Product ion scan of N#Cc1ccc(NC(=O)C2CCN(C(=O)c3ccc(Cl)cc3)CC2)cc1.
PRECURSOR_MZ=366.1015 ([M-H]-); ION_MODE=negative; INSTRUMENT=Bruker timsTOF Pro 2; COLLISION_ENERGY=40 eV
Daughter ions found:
dominant [> 30 %]: 117.045
intermediate [5–30 %]: 111.000; 154.007; 248.048; 366.101
minor [≤ 5 %]: 93.033; 220.053
CCS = 205.3
